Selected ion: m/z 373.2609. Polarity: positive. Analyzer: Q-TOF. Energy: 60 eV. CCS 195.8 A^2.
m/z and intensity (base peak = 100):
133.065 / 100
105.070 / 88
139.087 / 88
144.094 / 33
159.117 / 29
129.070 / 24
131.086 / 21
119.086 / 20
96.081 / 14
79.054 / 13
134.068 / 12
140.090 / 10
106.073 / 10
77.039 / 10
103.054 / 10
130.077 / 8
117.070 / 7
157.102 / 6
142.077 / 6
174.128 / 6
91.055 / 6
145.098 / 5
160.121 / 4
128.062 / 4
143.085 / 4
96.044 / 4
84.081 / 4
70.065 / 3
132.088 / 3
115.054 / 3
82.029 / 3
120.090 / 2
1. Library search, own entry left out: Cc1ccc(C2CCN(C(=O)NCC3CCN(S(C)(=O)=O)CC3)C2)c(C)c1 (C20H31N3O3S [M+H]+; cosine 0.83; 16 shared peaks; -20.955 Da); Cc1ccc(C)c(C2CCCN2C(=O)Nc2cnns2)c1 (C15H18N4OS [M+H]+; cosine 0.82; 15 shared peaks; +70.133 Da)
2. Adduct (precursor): [M+H]+
3. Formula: C21H32N4O2
4. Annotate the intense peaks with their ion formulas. 144.094 C11H12+; 139.087 C7H11N2O+; 105.070 C8H9+
5. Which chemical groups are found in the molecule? amide, tertiary amine, urea, benzene ring, piperidine, pyrrolidine
6. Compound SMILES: CNC(=O)CN1CCC(NC(=O)N2CCCC2c2cccc(C)c2C)CC1
